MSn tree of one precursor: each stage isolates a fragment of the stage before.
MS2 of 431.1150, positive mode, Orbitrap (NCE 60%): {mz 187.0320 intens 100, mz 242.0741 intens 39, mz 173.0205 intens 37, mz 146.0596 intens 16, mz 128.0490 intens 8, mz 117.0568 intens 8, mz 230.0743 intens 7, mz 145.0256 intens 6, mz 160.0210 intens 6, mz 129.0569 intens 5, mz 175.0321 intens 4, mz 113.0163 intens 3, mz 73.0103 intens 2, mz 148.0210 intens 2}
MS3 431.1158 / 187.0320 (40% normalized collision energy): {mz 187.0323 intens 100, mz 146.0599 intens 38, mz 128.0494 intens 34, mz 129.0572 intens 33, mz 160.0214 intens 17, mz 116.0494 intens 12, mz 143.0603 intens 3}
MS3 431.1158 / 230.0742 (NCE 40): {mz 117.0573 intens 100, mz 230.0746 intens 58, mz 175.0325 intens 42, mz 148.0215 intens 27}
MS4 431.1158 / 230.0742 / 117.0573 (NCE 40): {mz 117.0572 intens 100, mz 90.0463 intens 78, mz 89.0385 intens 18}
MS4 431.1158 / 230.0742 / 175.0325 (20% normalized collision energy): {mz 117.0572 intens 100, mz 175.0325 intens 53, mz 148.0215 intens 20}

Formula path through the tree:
C21H18F3N4OS+, minus C9H6F3NO gives C12H12N3S+, minus C4H5N2S gives C8H7N+
C21H18F3N4OS+, minus C9H6F3NO gives C12H12N3S+, minus C3H5N gives C9H7N2S+
- Name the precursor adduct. [M+H]+
- State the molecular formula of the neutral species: C21H17F3N4OS
- Propose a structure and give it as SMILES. CCc1nn2c(CNC(=O)c3ccc(C(F)(F)F)cc3)c(-c3ccccc3)nc2s1
- Molecule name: N-({2-ETHYL-6-PHENYLIMIDAZO[2,1-B][1,3,4]THIADIAZOL-5-YL}METHYL)-4-(TRIFLUOROMETHYL)BENZAMIDE
